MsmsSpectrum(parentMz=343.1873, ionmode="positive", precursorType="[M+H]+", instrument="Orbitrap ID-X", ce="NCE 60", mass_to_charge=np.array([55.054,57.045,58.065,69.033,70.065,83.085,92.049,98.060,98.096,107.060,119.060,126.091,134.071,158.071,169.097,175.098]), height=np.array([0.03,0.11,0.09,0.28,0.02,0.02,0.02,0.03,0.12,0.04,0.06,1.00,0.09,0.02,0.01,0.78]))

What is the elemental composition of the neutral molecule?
C17H22N6O2
Which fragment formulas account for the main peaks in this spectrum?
175.098 C9H11N4+; 126.091 C7H12NO+; 98.096 C6H12N+; 69.033 C4H5O+; 57.045 C2H5N2+
Inferred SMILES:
O=C(Nc1cccc(-c2n[nH]c(C)n2)c1)NC(C)CN1CCCC1=O
